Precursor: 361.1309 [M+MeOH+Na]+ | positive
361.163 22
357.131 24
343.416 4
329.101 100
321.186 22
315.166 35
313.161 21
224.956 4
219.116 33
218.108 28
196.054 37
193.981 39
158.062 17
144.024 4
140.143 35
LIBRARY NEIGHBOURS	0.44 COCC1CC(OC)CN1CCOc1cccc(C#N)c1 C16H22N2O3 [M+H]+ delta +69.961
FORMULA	C14H18N4O2S
PRECURSOR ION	C15H22N4NaO3S+
FRAGMENTS	329.101 C14H18N4NaO2S+
SMILES	Cn1nncc1S(=O)(=O)NCC1CCCc2ccccc21
INSTRUMENT	Bruker timsTOF Pro 2
COLLISION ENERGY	20 eV
CCS	183.7
